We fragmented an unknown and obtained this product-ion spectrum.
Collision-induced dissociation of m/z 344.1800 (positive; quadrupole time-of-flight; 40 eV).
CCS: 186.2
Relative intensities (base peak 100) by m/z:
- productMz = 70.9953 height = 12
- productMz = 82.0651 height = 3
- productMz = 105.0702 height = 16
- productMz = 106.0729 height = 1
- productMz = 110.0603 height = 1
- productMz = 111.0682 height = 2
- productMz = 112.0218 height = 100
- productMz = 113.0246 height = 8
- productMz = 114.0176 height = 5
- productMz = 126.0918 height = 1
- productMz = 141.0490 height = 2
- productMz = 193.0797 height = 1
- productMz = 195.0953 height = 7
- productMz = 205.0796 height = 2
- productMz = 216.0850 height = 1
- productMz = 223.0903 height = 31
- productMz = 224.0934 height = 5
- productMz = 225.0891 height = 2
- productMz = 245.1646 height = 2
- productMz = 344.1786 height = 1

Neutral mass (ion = [M+H]+): 344.1800 - 1.0073 = 343.1727 Da.
For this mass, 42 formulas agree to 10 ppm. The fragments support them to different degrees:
C16H26FN3O2S -0.7 ppm, 94%
C19H25N3OS +2.6 ppm, 97%
C16H23F2N3O3 +5.8 ppm, 96%
The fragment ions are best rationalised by C19H25N3OS (delta +2.6 ppm, RDBE 9).
Top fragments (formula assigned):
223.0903 C11H15N2OS+, loss of C8H11N
195.0953 C10H15N2S+, loss of C9H11NO
112.0218 C5H6NS+, loss of C14H20N2O
105.0702 C8H9+, loss of C11H17N3OS
82.0651 C5H8N+, loss of C14H18N2OS
Substructure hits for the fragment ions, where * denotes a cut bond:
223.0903 *C(=O)C1CCN(Cc2csc(C)n2)CC1
195.0953 *C1CCN(Cc2csc(C)n2)CC1
112.0218 *Cc1csc(C)n1
105.0702 *Cc1ccccc1C
The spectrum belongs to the C19H25N3OS compound Cc1nc(CN2CCC(C(=O)NCc3ccccc3C)CC2)cs1.
